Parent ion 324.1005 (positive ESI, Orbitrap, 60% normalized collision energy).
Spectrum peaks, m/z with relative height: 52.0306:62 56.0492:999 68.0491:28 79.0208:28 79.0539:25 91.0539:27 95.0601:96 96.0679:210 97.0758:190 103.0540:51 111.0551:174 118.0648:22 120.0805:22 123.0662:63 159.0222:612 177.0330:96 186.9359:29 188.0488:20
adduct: [M+H]+
candidate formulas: C11H21ClF3NO2S (-0.4 ppm), C9H15ClF5N5 (-1.2 ppm), C17H14ClN5 (-1.7 ppm), C15H18FN3S2 (+1.9 ppm), C14H17N3O4S (-2.3 ppm); 32 CHNOPSFCl formulas within 5 ppm
formula: C14H17N3O4S
fragments: 159.0222 C5H7N2O2S+; 97.0758 C5H9N2+; 96.0679 C5H8N2+
smiles: Cc1c(S(=O)(=O)NCC(C(=O)O)c2ccccc2)cnn1C
